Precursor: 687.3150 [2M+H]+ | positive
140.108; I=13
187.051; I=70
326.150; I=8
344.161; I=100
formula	C18H21N3O4
fragments	344.161 C18H22N3O4+; 326.150 C18H20N3O3+; 187.051 C10H7N2O2+; 140.108 C8H14NO+
smiles	Cc1nc(-c2cccc(C(=O)N3CCCCC3CCC(=O)O)c2)no1
instrument	Bruker timsTOF Pro 2
collision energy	40 eV
ccs	250.9
